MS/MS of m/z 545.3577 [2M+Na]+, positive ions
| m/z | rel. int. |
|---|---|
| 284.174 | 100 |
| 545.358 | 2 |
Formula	C15H23N3O
Precursor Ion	C30H46N6NaO2+
Fragments	284.174 C15H23N3NaO+
Rdbe	6
Instrument	Bruker timsTOF Pro 2
Collision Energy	20 eV
Ccs	241.1
